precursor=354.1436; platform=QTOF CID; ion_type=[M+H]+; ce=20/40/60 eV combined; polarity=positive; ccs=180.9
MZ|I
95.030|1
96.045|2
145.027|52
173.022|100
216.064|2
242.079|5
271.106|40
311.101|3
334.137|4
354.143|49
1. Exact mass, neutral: 353.1351
2. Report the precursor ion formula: C17H19F3N3O2+
3. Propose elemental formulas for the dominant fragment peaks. 271.106 C13H14F3N2O+, 173.022 C8H4F3O+, 145.027 C7H4F3+
4. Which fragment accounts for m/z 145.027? C7H4F3+
5. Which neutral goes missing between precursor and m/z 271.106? C4H5NO
6. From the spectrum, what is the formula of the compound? C17H18F3N3O2
7. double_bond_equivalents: 9
8. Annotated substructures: amide, tertiary amine, benzene ring, piperazine, trifluoromethyl
9. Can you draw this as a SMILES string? Cc1cc(CN2CCN(C(=O)c3ccccc3C(F)(F)F)CC2)on1
